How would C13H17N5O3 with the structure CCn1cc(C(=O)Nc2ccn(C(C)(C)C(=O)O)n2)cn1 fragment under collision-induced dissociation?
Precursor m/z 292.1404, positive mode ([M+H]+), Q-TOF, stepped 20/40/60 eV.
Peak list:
strong (>30%): 95.0240 123.0556 246.1349 292.1410
medium (5-30%): 97.0761 110.0352 160.0622 188.0926 200.0942 206.1033 228.1248 274.1300
weak (<5%): 124.0871
